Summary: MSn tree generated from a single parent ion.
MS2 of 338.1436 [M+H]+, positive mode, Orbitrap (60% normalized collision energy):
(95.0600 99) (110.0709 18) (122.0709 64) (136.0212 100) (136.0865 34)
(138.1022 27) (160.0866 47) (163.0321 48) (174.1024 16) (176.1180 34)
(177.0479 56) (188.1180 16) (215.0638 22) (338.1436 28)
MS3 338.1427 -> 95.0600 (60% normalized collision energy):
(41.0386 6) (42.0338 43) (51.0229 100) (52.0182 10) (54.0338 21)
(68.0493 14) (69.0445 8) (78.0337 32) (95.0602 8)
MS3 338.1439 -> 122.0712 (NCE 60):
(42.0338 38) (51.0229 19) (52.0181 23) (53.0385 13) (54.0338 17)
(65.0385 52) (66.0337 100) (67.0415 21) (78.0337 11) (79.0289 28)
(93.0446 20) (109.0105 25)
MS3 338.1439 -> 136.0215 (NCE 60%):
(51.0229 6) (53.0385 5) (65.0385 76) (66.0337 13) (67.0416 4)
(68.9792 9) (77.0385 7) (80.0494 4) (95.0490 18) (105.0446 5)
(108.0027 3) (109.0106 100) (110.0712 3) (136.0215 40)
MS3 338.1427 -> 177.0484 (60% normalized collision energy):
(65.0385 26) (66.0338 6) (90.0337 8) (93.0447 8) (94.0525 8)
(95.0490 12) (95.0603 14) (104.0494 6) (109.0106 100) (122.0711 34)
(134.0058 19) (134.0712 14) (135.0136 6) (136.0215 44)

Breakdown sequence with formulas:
C18H20N5S+ -(C13H13N3S)-> C5H7N2+
C18H20N5S+ -(C12H12N2S)-> C6H8N3+
C18H20N5S+ -(C11H14N4)-> C7H6NS+
C18H20N5S+ -(C9H11N3)-> C9H9N2S+
Q: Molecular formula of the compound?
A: C18H19N5S
Q: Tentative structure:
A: Cc1ccc(N2CC3CN(c4nc5ccccc5s4)CC3C2)nn1
